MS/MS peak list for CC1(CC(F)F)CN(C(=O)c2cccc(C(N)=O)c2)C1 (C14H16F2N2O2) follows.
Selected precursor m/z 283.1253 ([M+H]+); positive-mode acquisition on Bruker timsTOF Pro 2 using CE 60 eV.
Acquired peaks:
+++ [over 30%] | 75.024, 92.050, 103.019, 116.051, 120.045, 148.040 [C8H6NO2+]
++ [5 to 30%] | 74.016 [C6H2+], 77.040, 89.039, 104.051, 105.034 [C7H5O+], 132.045 [C8H6NO+], 134.062
+ [up to 5%] | 79.055, 106.065 [C7H8N+], 147.056 [C8H7N2O+]
